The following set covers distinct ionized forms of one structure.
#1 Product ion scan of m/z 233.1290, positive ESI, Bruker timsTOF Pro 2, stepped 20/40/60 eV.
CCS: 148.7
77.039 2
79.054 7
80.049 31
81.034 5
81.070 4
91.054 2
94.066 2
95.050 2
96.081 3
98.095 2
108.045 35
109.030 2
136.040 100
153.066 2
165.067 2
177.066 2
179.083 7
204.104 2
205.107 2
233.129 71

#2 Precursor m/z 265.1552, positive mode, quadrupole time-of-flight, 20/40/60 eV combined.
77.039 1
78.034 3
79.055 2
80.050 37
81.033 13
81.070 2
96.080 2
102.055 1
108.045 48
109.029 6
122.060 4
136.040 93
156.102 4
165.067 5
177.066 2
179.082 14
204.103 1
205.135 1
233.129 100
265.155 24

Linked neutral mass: 264.1479 from 233.1290 as [M+H-CH3OH]+, 264.1479 from 265.1552 as [M+H]+
Formula: C14H20N2O3
Fragments: from the [M+H]+ precursor, 233.129 C13H17N2O2+, 179.082 C9H11N2O2+, 136.040 C7H6NO2+, 108.045 C6H6NO+, 80.050 C5H6N+
Name: 1-(4-cyclopropyl-1,3-oxazole-5-carbonyl)-4-methoxyazepane
Smiles: o1cnc(C2CC2)c1C(=O)N1CCCC(OC)CC1
